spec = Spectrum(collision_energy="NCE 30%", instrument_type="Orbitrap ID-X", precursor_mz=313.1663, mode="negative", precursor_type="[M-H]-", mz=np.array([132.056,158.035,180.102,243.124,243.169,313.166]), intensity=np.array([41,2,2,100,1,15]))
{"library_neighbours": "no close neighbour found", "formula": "C17H22N4O2", "fragments": "243.124 C13H15N4O-, 132.056 C7H6N3-", "groups": "amide, benzene ring, piperidine, imidazole", "smiles": "C(C)CC(=O)N1CCCCC1C(=O)Nc1nc2ccccc2[nH]1"}
